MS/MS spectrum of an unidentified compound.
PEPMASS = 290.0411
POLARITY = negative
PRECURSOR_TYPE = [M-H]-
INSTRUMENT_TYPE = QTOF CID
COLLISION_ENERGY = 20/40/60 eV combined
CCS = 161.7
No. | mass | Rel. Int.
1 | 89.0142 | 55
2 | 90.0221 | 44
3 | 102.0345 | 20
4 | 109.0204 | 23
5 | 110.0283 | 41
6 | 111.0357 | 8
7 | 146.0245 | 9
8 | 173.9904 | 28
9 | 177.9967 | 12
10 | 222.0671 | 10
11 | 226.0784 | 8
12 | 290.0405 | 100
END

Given [M-H]-, one obtains M = 290.0411 + 1.0073 = 291.0484 Da.
We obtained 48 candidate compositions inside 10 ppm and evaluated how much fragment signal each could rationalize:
C11H4F3N7 +1.2 ppm, 74%
C10H11F2N3O3S -1.9 ppm, 93%
C13H10FN3O2S +2.1 ppm, 100%
C8H5F4N7O -2.7 ppm, 74%
C13H10FN3O2S accounts for the largest share of fragment intensity and is selected (+2.1 ppm, RDBE 10).
Product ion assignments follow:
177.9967 C8H4NO2S-, loss of C5H5FN2
173.9904 C5H3FN2O2S-, loss of C8H6N
111.0357 C5H4FN2-, loss of C8H5NO2S
109.0204 C5H2FN2-, loss of C8H7NO2S
102.0345 C7H4N-, loss of C6H5FN2O2S
90.0221 C5H2N2-, loss of C8H7FNO2S
89.0142 C5HN2-, loss of C8H8FNO2S
With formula C13H10FN3O2S, the structure that explains the spectrum is N#Cc1ccc(CS(=O)(=O)Nc2ncccc2F)cc1.
